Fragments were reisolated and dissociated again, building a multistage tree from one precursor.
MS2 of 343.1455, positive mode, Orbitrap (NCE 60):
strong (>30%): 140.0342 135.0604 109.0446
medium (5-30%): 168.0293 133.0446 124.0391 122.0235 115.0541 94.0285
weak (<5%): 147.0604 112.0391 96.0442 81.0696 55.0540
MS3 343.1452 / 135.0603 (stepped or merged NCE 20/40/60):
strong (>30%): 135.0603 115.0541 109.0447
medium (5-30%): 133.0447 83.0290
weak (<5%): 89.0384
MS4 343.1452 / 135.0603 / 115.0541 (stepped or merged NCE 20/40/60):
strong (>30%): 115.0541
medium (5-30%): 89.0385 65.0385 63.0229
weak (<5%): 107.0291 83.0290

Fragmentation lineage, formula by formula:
C19H20FN2O3+, minus C10H12N2O3 gives C9H8F+, minus FH gives C9H7+
adduct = [M+H]+
formula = C19H19FN2O3
smiles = O=C(O)c1cccc(C(=O)N2CCCCC2Cc2ccc(F)cc2)n1
